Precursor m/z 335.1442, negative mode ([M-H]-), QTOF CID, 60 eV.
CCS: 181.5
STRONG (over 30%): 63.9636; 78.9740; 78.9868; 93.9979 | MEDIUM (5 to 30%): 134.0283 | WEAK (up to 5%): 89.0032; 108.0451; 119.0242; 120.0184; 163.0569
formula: C17H24N2O3S
smiles: CS(=O)(=O)NC1CCN(C(=O)C2(CCc3ccccc3)CC2)C1
name: N-{1-[1-(2-phenylethyl)cyclopropanecarbonyl]pyrrolidin-3-yl}methanesulfonamide
